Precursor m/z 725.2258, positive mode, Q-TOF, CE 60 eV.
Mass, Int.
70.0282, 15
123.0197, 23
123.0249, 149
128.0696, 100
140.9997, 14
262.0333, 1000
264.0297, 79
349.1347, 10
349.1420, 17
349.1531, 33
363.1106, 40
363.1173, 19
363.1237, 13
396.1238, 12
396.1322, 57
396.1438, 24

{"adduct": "[2M+H]+", "formula": "C18H19FN2O3S", "fragments": "262.0333 C13H9FNO2S+, 128.0696 C6H10NO2+", "groups": "amide; benzene ring; morpholine; thiophene; aryl fluoride", "smiles": "Cc1cc(NC(=O)c2cccc(F)c2)sc1C(=O)N1CCOC(C)C1", "name": "3-fluoro-N-[4-methyl-5-(2-methylmorpholine-4-carbonyl)thiophen-2-yl]benzamide"}
